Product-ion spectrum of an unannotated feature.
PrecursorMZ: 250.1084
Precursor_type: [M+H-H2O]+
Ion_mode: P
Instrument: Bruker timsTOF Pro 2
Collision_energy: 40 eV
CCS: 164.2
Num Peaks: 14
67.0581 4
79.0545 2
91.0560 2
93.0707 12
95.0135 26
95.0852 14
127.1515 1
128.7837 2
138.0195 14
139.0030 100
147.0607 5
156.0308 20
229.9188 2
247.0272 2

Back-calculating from [M+H-H2O]+, 250.1084 + 17.0033 yields a neutral mass of 267.1117 Da.
Entry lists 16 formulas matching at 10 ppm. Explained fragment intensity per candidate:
C11H22FNOS2 -3.7 ppm, 73%
C13H17NO5 +3.8 ppm, 93%
C11H19F2NO2S +4.6 ppm, 80%
C7H18N5O4P +7.7 ppm, 76%
The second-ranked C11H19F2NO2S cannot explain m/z 95.0135, whereas C13H17NO5 assigns it as C5H3O2+.
Result: C13H17NO5 explains the most MS/MS signal at +3.8 ppm, RDBE 6.
So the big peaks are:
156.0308 C6H6NO4+, loss of C7H10
139.0030 C6H3O4+, loss of C7H13N
138.0195 C6H4NO3+, loss of C7H12O
95.0852 C7H11+, loss of C6H5NO4
95.0135 C5H3O2+, loss of C8H13NO2
93.0707 C7H9+, loss of C6H7NO4
ID: C(NC(=O)c1ccc(C(=O)O)o1)C1CCCCC1O  FORMULA: C13H17NO5
